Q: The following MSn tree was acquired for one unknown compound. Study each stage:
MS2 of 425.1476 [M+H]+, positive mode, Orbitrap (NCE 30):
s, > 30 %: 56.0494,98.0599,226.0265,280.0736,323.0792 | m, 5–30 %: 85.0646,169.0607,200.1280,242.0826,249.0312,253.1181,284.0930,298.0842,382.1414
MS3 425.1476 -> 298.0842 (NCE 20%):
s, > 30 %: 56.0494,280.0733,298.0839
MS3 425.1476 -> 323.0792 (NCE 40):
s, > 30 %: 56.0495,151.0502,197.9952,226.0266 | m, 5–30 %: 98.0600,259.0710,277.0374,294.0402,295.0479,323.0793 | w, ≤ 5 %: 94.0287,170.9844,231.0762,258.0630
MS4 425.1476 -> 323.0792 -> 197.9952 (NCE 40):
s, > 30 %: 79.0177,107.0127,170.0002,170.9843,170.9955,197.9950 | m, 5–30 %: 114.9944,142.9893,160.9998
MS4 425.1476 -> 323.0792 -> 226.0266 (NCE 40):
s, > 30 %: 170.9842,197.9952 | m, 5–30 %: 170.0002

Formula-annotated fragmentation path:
C20H26ClN2O6+ -(C6H9NO2)-> C14H17ClNO4+
C20H26ClN2O6+ -(C5H10O2)-> C15H16ClN2O4+ -(C7H11NO)-> C8H5ClNO3+
C20H26ClN2O6+ -(C5H10O2)-> C15H16ClN2O4+ -(C5H7NO)-> C10H9ClNO3+
Q: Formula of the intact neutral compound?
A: C20H25ClN2O6
Q: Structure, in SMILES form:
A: CCOc1cc(C2NC(=O)N(C)C(C)=C2C(=O)OCC2CCCO2)cc(Cl)c1O
